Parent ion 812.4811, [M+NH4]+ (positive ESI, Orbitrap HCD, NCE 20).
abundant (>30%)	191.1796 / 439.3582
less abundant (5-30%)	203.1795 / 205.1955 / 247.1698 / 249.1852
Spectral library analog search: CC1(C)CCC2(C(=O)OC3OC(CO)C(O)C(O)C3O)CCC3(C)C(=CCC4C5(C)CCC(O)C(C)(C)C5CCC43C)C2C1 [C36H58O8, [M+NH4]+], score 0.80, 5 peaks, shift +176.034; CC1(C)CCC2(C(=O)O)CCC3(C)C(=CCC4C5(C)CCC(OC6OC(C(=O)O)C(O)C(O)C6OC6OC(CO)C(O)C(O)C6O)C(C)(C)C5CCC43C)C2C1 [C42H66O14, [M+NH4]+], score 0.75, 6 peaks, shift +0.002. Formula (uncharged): C42H66O14. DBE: 10. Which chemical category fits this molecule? Prenol lipids / Terpene glycosides. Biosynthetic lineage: Terpenoids / Triterpenoids / Oleanane triterpenoids. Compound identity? Wedelin. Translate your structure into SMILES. CC1(C)CCC2(C(=O)OC3OC(CO)C(O)C(O)C3O)CCC3(C)C(=CCC4C5(C)CCC(OC6OC(C(=O)O)C(O)C(O)C6O)C(C)(C)C5CCC43C)C2C1. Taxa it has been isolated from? Panax japonicus, Chenopodium quinoa and others.
